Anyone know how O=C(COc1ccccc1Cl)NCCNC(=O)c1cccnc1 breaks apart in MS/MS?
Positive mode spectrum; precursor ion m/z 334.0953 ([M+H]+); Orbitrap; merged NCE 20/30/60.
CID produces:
44.049 <0.04> [C2H6N+] 51.023 <0.03> 78.033 <0.58> [C5H4N+] 79.041 <0.06> [C5H5N+] 84.068 <0.24> [C4H8N2+] 85.052 <0.27> [C4H7NO+]
96.044 <0.07> 106.028 <0.98> [C6H4NO+] 113.015 <0.03> [C6H6Cl+] 123.055 <0.02> [C6H7N2O+] 141.010 <0.09> [C7H6ClO+] 147.055 <0.02> [C8H7N2O+]
148.087 <0.04> [C8H10N3+] 149.071 <0.71> [C8H9N2O+] 176.095 <0.02> 188.082 <0.02> [C10H10N3O+] 211.063 <0.78> [C10H12ClN2O+] 212.047 <0.37> [C10H11ClNO2+]
316.085 <0.08> [C16H15ClN3O2+] 334.095 <1.00> [C16H17ClN3O3+]
